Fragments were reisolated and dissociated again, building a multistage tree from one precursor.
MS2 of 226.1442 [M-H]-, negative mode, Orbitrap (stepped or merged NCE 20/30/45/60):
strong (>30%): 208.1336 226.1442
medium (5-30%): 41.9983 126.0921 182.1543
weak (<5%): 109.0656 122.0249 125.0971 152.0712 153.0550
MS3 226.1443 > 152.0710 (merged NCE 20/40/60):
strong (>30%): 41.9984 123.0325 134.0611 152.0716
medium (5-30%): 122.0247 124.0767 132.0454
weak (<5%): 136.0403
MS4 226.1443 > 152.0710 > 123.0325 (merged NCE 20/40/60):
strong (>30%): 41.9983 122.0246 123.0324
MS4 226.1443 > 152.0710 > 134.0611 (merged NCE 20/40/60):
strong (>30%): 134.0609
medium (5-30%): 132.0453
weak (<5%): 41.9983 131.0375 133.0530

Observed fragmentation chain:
C12H20NO3- -(C4H10O)-> C8H10NO2- -(C2H5)-> C6H5NO2-
C12H20NO3- -(C4H10O)-> C8H10NO2- -(H2O)-> C8H8NO-
{"formula": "C12H21NO3", "smiles": "CC(C)(C)NC(=O)CC1(C(=O)O)CCCC1"}
